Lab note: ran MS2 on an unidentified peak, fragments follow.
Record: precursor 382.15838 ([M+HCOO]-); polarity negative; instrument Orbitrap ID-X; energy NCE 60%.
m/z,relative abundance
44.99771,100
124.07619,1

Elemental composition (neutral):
C17H21F2N3O2
Structure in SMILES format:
N(Cc1nc(C(C)(C)C)co1)C(=O)NC(C)c1cccc(F)c1F
